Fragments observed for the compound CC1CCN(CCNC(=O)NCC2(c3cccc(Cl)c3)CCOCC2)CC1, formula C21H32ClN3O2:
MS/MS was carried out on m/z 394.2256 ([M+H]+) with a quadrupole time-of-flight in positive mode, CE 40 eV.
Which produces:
|Peak m/z|RelativeIntensity|ion|
|-----|-----|-----|
|87.0565|0.236|C3H7N2O+|
|99.0565|0.053|C4H7N2O+|
|125.0162|0.052|C7H6Cl+|
|126.1287|0.269|C8H16N+|
|143.1553|0.125|C8H19N2+|
|163.0319|0.052|C10H8Cl+|
|165.0477|0.025|C10H10Cl+|
|169.1343|0.727|C9H17N2O+|
|179.0628|0.025|C11H12Cl+|
|191.0633|0.035|C12H12Cl+|
|295.1216|1.000|C15H20ClN2O2+|
|394.2275|0.064|C21H33ClN3O2+|
CCS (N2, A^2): 194.2
